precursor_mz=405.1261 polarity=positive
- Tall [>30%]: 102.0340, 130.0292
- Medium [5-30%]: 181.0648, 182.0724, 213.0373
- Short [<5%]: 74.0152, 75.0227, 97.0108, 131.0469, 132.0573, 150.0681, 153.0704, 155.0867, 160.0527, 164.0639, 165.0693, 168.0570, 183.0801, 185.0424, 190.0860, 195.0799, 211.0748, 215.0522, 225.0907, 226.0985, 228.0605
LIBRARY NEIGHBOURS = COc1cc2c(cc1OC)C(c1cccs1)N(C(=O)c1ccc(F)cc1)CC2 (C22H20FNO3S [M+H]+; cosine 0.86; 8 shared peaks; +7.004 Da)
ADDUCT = [M+H]+
NEUTRAL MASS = 404.1195
FORMULA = C23H20N2O3S
FRAGMENTS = 213.0373 C13H9OS+, 130.0292 C8H4NO+, 102.0340 C7H4N+
SMILES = COc1cc2c(cc1OC)C(c1cccs1)N(C(=O)c1cccc(C#N)c1)CC2
INSTRUMENT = Bruker timsTOF Pro 2
COLLISION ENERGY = 60 eV
CCS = 199.0
